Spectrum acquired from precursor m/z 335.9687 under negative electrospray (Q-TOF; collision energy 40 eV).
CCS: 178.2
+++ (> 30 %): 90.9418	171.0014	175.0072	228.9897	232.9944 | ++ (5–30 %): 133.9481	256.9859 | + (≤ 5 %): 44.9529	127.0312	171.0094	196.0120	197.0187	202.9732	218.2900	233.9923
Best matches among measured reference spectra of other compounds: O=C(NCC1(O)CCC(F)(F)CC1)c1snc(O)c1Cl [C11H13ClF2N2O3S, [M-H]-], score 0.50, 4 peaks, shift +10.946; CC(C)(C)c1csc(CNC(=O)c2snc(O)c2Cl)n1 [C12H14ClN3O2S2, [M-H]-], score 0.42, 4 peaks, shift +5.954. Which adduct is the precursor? [M-H]-. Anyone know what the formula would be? C13H8ClN3O2S2. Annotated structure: O=C(Nc1ccc(-c2nccs2)cc1)c1snc(O)c1Cl.
